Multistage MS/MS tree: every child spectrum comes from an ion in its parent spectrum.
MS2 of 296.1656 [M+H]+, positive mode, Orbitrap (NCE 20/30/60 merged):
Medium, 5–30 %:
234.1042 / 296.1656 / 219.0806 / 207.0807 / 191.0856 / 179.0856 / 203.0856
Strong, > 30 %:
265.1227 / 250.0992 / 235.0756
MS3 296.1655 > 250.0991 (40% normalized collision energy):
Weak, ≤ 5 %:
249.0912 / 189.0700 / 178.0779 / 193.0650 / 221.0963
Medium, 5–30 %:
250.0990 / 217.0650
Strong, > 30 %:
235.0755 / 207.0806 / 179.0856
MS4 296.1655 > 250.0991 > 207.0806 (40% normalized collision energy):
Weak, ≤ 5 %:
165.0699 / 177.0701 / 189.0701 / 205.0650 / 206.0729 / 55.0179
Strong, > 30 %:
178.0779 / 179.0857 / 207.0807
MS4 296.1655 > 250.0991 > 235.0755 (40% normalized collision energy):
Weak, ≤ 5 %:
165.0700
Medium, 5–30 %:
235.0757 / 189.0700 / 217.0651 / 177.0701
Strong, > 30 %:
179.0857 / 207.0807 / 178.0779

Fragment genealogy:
C19H22NO2+ -(C2H8N)-> C17H14O2+ -(C2H3O)-> C15H11O+
C19H22NO2+ -(C2H8N)-> C17H14O2+ -(CH3)-> C16H11O2+
Formula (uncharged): C19H21NO2. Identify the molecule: Nuciferine. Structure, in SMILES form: COc1cc2c3c(c1OC)-c1ccccc1CC3N(C)CC2.
